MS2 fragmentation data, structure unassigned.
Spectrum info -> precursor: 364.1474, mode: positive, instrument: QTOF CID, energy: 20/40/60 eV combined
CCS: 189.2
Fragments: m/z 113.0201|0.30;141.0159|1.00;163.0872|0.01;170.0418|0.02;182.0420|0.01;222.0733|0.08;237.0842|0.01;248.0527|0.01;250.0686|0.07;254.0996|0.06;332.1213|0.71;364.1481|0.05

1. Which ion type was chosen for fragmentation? [M+H]+
2. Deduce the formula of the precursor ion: C18H20F2N3O3+
3. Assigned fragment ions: 332.1213 C17H16F2N3O2+; 141.0159 C7H3F2O+; 113.0201 C6H3F2+
4. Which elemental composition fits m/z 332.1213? C17H16F2N3O2+
5. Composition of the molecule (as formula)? C18H19F2N3O3
6. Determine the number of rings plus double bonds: 10
7. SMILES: n1oc(C2(OC)CCN(C(=O)c3cc(F)cc(F)c3)CC2)nc1C1CC1
8. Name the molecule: 4-(3-cyclopropyl-1,2,4-oxadiazol-5-yl)-1-(3,5-difluorobenzoyl)-4-methoxypiperidine
